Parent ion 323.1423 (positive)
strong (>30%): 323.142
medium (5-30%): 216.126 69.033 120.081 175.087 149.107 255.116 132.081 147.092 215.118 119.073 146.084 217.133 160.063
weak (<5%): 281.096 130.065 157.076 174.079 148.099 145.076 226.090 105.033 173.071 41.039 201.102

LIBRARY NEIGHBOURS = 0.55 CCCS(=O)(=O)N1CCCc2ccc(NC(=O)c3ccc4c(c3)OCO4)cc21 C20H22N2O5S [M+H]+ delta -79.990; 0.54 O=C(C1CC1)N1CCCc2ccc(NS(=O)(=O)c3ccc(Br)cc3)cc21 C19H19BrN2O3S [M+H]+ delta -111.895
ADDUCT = [M+H]+
FORMULA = C16H22N2O3S
FRAGMENTS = 255.116 C12H19N2O2S+; 216.126 C13H16N2O+; 175.087 C10H11N2O+; 149.107 C9H13N2+; 147.092 C9H11N2+; 132.081 C9H10N+; 120.081 C8H10N+; 69.033 C4H5O+
SMILES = CC(C)S(=O)(=O)Nc1ccc2c(c1)CN(C(=O)C1CC1)CC2
INSTRUMENT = Orbitrap ID-X
COLLISION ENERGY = NCE 20/30/45/60 merged
